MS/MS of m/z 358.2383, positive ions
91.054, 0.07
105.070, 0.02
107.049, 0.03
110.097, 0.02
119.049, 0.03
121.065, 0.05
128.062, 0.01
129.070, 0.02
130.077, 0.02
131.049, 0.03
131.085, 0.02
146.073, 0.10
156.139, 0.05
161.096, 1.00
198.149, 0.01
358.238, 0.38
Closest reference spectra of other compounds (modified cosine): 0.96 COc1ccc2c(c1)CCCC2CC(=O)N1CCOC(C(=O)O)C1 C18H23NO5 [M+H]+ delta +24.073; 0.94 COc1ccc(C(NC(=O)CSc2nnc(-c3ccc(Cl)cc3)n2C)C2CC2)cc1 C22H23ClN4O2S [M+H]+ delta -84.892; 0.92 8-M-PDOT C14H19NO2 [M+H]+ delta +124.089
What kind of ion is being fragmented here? [M+H]+
Neutral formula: C22H31NO3
Can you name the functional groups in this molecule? amide; methoxy; benzene ring; pyrrolidine
Deduced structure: CCOC1CC2(CCN(C(=O)CC3CCCc4cc(OC)ccc43)C2)C1
Instrument: Bruker timsTOF Pro 2
CE: 20/40/60 eV combined
CCS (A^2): 192.9
